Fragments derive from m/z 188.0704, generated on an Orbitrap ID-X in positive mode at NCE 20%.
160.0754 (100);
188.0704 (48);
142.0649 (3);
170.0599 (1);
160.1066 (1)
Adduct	[M+H]+
Candidate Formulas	C11H9NO2 (-1.1 ppm), C6H10ClN5 (+3.5 ppm)
Formula	C11H9NO2
Neutral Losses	CO (carbon monoxide) to 160.0754; CH2O2 (formic acid (or H2O + CO)) to 142.0649
Groups	carboxylic acid, benzene ring, pyridine
Smiles	Cc1ccc2nc(C(=O)O)ccc2c1
